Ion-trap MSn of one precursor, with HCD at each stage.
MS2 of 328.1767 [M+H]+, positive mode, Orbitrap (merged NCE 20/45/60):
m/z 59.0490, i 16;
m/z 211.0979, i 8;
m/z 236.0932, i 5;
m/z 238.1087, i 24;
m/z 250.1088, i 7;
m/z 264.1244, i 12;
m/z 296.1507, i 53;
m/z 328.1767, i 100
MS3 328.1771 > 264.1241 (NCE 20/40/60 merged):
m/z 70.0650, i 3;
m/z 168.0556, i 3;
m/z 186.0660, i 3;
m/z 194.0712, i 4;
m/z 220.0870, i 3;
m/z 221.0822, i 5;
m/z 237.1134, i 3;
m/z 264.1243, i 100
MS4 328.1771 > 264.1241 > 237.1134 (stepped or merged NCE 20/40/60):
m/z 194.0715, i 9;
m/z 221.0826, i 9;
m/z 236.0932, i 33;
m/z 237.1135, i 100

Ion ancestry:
C17H22N5O2+ -(C2H8O2)-> C15H14N5+ -(CHN)-> C14H13N4+
Elemental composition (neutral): C17H21N5O2
Annotated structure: COCCN(CCOC)c1ncnc2c1cnn2-c1ccccc1
